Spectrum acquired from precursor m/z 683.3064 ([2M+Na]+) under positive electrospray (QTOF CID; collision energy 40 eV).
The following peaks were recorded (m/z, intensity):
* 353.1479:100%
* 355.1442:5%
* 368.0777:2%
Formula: C18H22N2O4
Fragments: 353.1479 C18H22N2NaO4+
Rdbe: 9
